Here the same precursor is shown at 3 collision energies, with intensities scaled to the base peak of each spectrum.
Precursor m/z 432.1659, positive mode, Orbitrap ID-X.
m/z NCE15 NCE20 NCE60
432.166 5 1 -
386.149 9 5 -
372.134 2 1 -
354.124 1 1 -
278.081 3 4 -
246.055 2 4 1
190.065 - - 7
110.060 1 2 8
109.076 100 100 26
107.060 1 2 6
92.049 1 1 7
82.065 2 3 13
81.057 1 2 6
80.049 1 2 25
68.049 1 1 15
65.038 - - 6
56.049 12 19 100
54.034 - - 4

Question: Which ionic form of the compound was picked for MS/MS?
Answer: [M+H]+
Question: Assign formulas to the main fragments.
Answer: 68.049 C4H6N+, 56.049 C3H6N+
Question: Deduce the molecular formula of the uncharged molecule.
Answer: C23H21N5O4
Question: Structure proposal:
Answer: COC(=O)c1cccc(C#Cc2cccc(NC(=O)N3CCn4nnc(CO)c4C3)c2)c1
